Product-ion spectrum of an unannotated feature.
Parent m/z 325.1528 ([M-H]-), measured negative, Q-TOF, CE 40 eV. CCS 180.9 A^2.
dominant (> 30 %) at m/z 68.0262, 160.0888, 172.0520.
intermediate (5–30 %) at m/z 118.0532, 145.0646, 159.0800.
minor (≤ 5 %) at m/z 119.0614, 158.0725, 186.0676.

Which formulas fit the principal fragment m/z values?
159.0800 C11H11O-, 158.0725 C9H8N3-, 145.0646 C10H9O-, 68.0262 C2H2N3-
Can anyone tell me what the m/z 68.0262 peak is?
C2H2N3-
Which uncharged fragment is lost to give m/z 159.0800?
C4H6N8
Deduce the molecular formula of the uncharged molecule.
C15H18N8O
Determine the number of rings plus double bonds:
11
Substructures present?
amide, benzene ring
Write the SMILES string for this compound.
Cc1ccc(NC(=O)CCCn2cncn2)cc1-n1nnnc1C
